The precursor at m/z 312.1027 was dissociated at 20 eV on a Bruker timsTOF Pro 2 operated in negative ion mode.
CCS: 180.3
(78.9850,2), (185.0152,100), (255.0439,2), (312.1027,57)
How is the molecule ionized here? [M-H]-
Monoisotopic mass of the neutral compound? 313.1096
Which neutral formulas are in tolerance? C13H19N3O4S (+1.1 ppm), C13H20ClN5S (-9.0 ppm), C9H21ClN5O3P (+9.3 ppm); 47 CHNOPSFCl formulas within 10 ppm
Formula: C13H19N3O4S
Total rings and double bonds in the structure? 6
Groups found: aniline nitrogen, sulfonamide, urea, benzene ring
Structure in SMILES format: CS(=O)(=O)Nc1ccc(OCCNC(=O)N2CCC2)cc1
